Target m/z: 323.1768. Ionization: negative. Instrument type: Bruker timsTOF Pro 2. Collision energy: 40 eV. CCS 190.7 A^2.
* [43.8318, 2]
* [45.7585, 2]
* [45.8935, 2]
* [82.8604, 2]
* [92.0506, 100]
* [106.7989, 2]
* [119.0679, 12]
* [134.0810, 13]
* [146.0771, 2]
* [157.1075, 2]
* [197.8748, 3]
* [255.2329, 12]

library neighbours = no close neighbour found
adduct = [M-H]-
formula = C20H24N2O2
precursor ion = C20H23N2O2-
smiles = Cc1cc(C)cc(C2CCN(Cc3ncccc3C(=O)O)CC2)c1
